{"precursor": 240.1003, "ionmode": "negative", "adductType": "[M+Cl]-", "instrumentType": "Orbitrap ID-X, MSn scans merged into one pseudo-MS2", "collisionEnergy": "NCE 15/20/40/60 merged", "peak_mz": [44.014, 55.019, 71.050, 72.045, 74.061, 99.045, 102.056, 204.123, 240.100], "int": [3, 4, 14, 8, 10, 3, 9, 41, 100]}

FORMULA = C9H19NO4
CLASS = Fatty Acyls / Fatty amides
SMILES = CC(C)(CO)C(O)C(=O)NCCCO
